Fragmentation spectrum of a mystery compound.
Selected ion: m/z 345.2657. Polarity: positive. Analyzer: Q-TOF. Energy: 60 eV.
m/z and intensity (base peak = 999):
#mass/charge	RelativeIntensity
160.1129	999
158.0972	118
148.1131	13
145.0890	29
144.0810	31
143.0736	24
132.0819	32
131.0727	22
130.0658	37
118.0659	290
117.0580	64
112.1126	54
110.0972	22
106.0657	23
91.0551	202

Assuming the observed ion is [M+H]+, M is 345.2657 - 1.0073 = 344.2584 Da.
Filtering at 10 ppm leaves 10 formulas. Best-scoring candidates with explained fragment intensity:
C17H33FN4O2 -1.0 ppm, 10%
C20H32N4O +2.4 ppm, 99%
C18H37N2O2P -2.4 ppm, 19%
C13H29FN10 +6.8 ppm, 22%
Fragments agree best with C20H32N4O, which has 7 rings plus double bonds and a +2.4 ppm error.
Can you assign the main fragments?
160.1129 C11H14N+, loss of C9H19N3O
158.0972 C11H12N+, loss of C9H21N3O
118.0659 C8H8N+, loss of C12H25N3O
117.0580 C8H7N+, loss of C12H26N3O
91.0551 C7H7+, loss of C13H26N4O; benzyl/tropylium
Match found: C20H32N4O / CCN1CCC(N(C)C(=O)NCc2ccccc2N2CCCC2)CC1
